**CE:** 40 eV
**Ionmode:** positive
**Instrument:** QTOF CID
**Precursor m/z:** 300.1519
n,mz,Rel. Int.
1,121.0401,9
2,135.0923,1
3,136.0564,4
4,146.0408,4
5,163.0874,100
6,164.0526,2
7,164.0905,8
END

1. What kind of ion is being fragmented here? [M+H]+
2. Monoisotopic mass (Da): 299.1434
3. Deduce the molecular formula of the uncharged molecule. C17H18FN3O
4. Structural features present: amide, benzene ring, pyrazole, aryl fluoride
5. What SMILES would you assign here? CC1CCn2ncc(C(=O)N3CCc4cc(F)ccc43)c2C1
